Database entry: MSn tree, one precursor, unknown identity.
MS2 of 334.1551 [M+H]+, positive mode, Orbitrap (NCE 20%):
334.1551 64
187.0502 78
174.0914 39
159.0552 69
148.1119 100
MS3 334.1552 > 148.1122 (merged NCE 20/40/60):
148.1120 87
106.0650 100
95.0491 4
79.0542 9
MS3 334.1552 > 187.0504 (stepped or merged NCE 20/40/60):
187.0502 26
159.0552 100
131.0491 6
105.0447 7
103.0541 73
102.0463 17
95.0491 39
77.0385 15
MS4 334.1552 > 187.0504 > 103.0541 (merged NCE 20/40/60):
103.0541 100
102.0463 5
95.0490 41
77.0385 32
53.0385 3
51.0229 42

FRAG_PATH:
C20H20N3O2+ -(C10H6N2O2)-> C10H14N+
C20H20N3O2+ -(C10H13N)-> C10H7N2O2+ -(C2N2O2)-> C8H7+
1. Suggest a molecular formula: C20H19N3O2
2. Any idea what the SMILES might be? c12ccccc1c(CC(=O)N1CC(C)Cc3ccccc31)n[nH]c2=O
